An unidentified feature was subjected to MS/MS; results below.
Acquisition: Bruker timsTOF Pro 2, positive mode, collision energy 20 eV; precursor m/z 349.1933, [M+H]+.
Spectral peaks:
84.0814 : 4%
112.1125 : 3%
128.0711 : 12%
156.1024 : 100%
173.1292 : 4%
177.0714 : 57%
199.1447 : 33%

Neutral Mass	348.1849
Precursor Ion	C19H26FN2O3+
Fragments	199.1447 C10H19N2O2+, 177.0714 C11H10FO+, 156.1024 C8H14NO2+
Diagnostic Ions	84.0814 = tetrahydropyridinium (piperidine type)
Formula	C19H25FN2O3
Rdbe	8
Groups	urea, benzene ring, piperidine, furan, aryl fluoride
Smiles	CCOC1CCN(C(=O)NC(C)c2oc3ccc(F)cc3c2C)CC1
Name	4-ethoxy-N-[1-(5-fluoro-3-methyl-1-benzofuran-2-yl)ethyl]piperidine-1-carboxamide
